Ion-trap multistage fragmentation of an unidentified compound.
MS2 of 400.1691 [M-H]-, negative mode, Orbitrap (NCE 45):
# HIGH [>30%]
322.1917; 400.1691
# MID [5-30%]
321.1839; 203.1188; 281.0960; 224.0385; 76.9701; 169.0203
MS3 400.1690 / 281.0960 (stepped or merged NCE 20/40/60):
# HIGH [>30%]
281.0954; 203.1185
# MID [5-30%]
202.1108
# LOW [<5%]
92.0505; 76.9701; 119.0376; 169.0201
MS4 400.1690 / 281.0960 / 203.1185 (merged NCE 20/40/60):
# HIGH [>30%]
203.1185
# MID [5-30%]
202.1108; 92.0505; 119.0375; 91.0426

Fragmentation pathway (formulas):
C21H26N3O3S-, minus C8H9N gives C13H17N2O3S-, minus CH2O2S gives C12H15N2O-
Formula: C21H27N3O3S
Which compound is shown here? N-[4-[1-[2-(6-methylpyridin-2-yl)ethyl]piperidine-4-carbonyl]phenyl]methanesulfonamide
What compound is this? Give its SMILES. O=S(C)(=O)Nc1ccc(C(=O)C2CCN(CCc3cccc(C)n3)CC2)cc1
